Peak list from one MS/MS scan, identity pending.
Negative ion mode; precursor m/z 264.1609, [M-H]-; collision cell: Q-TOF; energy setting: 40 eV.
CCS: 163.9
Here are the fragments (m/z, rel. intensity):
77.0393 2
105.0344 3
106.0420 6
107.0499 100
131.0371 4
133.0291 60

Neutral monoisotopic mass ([M-H]-): 264.1609 + 1.0073 = 265.1682 Da
Got 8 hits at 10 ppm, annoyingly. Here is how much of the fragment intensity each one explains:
C15H23NO3 +1.4 ppm, 100%
C10H24ClN5O +4.7 ppm, 34%
C9H24N5O2P +5.3 ppm, 6%
C8H20FN7O2 +7.3 ppm, 6%
C13H20FN5 -7.9 ppm, 1%
Fragment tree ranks C15H23NO3 first (+1.4 ppm, RDBE 5).
Major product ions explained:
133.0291 C8H5O2-, loss of C7H17NO
131.0371 C8H5NO-, loss of C7H17O2
107.0499 C7H7O-, loss of C8H15NO2
106.0420 C7H6O-, loss of C8H16NO2
Here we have N-(1-hydroxy-4,4-dimethylpentan-2-yl)-2-(2-hydroxyphenyl)acetamide, C15H23NO3, whose SMILES is C(CO)(CC(C)(C)C)NC(=O)Cc1ccccc1O.
